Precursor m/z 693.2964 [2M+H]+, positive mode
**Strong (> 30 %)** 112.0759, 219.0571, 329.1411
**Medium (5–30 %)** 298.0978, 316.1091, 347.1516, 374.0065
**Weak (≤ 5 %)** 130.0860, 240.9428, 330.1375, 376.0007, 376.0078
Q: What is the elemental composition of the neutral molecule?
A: C17H19FN4O3
Q: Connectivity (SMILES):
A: Cc1ccc(F)c(-n2cc(O)c(C(=O)NC3CCC(=O)N(C)C3)n2)c1
Q: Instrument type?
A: Bruker timsTOF Pro 2
Q: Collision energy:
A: 60 eV
Q: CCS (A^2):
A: 239.1
